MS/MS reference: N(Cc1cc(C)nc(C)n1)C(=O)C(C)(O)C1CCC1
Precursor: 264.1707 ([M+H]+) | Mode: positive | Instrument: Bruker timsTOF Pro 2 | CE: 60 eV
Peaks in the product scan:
peakList = [(95.061, 100.0, "C5H7N2+"), (137.095, 42.0), (109.076, 39.7, "C6H9N2+"), (80.050, 27.0, "C5H6N+"), (120.069, 23.5, "C7H8N2+"), (79.042, 22.1, "C5H5N+"), (136.088, 20.9, "C7H10N3+"), (94.066, 17.7, "C6H8N+"), (82.053, 13.8), (117.058, 13.1), (78.034, 12.1, "C5H4N+"), (79.055, 11.3, "C6H7+"), (81.071, 10.7, "C6H9+"), (108.068, 10.4, "C6H8N2+"), (107.061, 8.4, "C6H7N2+"), (77.039, 6.9, "C6H5+"), (119.061, 6.0, "C7H7N2+"), (68.050, 5.5, "C4H6N+"), (105.045, 5.5, "C6H5N2+")]
